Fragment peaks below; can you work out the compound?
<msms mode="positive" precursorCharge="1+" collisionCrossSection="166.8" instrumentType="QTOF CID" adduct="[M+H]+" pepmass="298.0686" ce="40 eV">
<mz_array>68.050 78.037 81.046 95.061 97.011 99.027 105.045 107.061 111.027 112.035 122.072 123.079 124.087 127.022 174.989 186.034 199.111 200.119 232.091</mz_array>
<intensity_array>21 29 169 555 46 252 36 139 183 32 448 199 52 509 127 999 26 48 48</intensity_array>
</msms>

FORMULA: C12H15N3O2S2
SMILES: Cc1cc(C)nc(NS(=O)(=O)c2cc(C)c(C)s2)n1
